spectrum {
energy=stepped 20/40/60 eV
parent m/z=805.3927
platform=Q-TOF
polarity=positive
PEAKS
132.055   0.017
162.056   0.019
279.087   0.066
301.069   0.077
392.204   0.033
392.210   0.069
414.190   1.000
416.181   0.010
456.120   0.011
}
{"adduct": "[2M+Na]+", "neutral_mass": "391.2008", "formula": "C22H25N5O2", "fragments": "414.190 C22H25N5NaO2+; 279.087 C15H11N4O2+", "smiles": "CN(C(=O)c1ccccc1C(=O)NCc1nnc2ccccn12)C1CCCCC1"}
